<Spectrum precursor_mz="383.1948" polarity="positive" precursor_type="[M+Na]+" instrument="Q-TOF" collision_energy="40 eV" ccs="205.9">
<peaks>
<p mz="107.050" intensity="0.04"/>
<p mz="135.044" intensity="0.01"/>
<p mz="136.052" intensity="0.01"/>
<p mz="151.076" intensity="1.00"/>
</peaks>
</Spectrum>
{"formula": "C20H28N2O4", "smiles": "COc1ccc(COC(=O)c2cc(C(C)C)n(C(C)(C)C)n2)cc1OC"}
